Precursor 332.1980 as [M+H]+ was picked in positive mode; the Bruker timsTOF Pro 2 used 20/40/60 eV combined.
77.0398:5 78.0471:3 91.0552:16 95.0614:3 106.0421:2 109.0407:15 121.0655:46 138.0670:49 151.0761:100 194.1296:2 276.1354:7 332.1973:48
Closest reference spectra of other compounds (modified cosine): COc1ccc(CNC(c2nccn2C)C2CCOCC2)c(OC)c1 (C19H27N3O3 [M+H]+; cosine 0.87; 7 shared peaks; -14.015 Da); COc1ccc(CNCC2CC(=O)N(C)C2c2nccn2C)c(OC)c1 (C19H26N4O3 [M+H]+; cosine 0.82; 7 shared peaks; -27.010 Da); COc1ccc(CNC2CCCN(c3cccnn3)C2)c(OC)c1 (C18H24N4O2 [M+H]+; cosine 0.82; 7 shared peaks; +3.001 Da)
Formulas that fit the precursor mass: C17H30ClNO3 (-2.1 ppm), C18H25N3O3 (+3.4 ppm), C11H22FN9O2 (+8.1 ppm); 24 CHNOPSFCl formulas within 10 ppm
Predicted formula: C18H25N3O3
State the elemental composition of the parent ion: C18H26N3O3+
Annotated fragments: 276.1354 C14H18N3O3+, 151.0761 C9H11O2+, 138.0670 C6H8N3O+, 121.0655 C8H9O+, 109.0407 C5H5N2O+, 91.0552 C7H7+, 77.0398 C6H5+
NEUTRAL_LOSSES: C4H8 (butene) to 276.1354
Which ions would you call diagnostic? 121.0655 = methoxybenzyl, 91.0552 = benzyl/tropylium, 77.0398 = phenyl
Substructures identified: amide; methoxy; benzene ring; pyrazole
What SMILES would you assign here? COc1ccc(CN(C(=O)c2ccnn2C)C(C)(C)C)c(OC)c1
